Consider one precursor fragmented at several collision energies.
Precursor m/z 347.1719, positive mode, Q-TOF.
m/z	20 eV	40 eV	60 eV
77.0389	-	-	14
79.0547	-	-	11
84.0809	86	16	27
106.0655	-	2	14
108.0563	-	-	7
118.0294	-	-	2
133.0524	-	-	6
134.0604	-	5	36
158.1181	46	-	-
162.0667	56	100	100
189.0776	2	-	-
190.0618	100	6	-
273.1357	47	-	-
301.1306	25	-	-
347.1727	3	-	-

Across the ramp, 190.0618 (C9H8N3O2+) is the base peak at the low end and 162.0667 (C8H8N3O+) at the high end.
- What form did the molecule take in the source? [M+H]+
- Fragment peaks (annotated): 301.1306 C15H17N4O3+; 273.1357 C14H17N4O2+; 190.0618 C9H8N3O2+; 162.0667 C8H8N3O+; 158.1181 C8H16NO2+; 134.0604 C8H8NO+; 106.0655 C7H8N+; 84.0809 C5H10N+
- Which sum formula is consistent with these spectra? C17H22N4O4
- Candidate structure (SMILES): c1(C)[nH]c2ccnn2c(=O)c1CC(=O)NC1(C(=O)OCC)CCCC1
